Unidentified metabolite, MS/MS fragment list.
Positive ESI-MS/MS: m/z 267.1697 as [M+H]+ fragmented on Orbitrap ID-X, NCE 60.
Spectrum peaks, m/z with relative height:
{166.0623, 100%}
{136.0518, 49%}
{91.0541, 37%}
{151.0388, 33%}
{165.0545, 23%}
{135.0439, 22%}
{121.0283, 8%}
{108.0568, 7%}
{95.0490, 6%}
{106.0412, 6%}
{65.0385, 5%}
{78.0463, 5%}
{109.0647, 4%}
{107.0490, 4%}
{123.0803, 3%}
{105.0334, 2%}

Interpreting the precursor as [M+H]+ gives M = 267.1697 - 1.0073, i.e. 266.1624 Da.
7 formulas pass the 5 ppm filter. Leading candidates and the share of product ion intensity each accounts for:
C12H24F2N2S -1.5 ppm, 49%
C8H23N6O2P +1.6 ppm, 15%
C14H22N2O3 -2.3 ppm, 100%
C7H19FN8O2 +3.5 ppm, 29%
m/z 136.0518 -> C8H8O2+ (from C14H22N2O3); no match within C12H24F2N2S.
Since C14H22N2O3 explains more fragment intensity than any rival, it was chosen (-2.3 ppm, RDBE 5).
The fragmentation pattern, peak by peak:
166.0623 C9H10O3+, loss of C5H13N2
165.0545 C9H9O3+, loss of C5H14N2
151.0388 C8H7O3+, loss of C6H16N2
136.0518 C8H8O2+, loss of C6H15N2O
135.0439 C8H7O2+, loss of C6H16N2O
121.0283 C7H5O2+, loss of C7H18N2O
91.0541 C7H7+, loss of C7H16N2O3; benzyl/tropylium
Substructures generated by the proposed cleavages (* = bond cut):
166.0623 *c1ccc(OC)c(OC)c1OC
165.0545 *c1ccc(OC)c(OC)c1OC
Compound: Trimetazidine. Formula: C14H22N2O3. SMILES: COc1ccc(CN2CCNCC2)c(OC)c1OC.
